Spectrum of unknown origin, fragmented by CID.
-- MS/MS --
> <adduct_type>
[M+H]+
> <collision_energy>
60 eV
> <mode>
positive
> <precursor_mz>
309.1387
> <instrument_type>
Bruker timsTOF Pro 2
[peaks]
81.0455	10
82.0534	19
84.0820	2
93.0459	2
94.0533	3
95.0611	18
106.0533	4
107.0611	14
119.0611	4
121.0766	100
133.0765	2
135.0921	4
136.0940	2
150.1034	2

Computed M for [M+H]+: 309.1387 - 1.0073 = 308.1314
33 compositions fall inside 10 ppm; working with C14H20N4O2S (+2.4 ppm; RDBE 7).
Fragment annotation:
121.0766 C7H9N2+, loss of C7H12N2O2S
107.0611 C6H7N2+, loss of C8H14N2O2S
95.0611 C5H7N2+, loss of C9H14N2O2S
82.0534 C4H6N2+, loss of C10H15N2O2S
81.0455 C4H5N2+, loss of C10H16N2O2S
Substructures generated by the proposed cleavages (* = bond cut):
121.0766 *C1CCc2nccn2C1
107.0611 *CCc1nccn1C*
All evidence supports C14H20N4O2S with the connectivity CN(CC1CCc2nccn2C1)S(=O)(=O)CC1(C#N)CC1.
